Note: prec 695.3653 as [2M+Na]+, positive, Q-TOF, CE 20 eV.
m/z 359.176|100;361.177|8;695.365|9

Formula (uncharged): C18H28N2O2S.
